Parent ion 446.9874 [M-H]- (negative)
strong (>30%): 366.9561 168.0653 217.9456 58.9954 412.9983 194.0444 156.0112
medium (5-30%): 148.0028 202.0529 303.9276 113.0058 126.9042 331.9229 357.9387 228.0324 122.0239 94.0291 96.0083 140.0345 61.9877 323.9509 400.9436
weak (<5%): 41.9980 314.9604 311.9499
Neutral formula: C15H17IN2O4S. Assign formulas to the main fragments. 217.9456 C6H5IN-; 202.0529 C8H12NO3S-; 156.0112 C6H6NO2S-; 113.0058 C5H5OS-; 58.9954 C2H3S-. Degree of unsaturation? 8. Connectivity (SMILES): CCOC(=O)C(N)CSC1CC(=O)N(c2ccc(I)cc2)C1=O. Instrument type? Orbitrap ID-X. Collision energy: 20% (normalized).
